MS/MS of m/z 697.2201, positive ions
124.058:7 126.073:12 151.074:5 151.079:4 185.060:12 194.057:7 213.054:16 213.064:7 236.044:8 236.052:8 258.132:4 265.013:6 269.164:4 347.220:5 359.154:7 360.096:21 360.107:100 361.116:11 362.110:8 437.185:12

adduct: [2M+Na]+
formula: C17H20FNO3S
precursor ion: C34H40F2N2NaO6S2+
smiles: COc1cc(C(C)Nc2ccc(C)cc2F)ccc1S(C)(=O)=O
instrument: Bruker timsTOF Pro 2
collision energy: 60 eV
ccs: 253.1
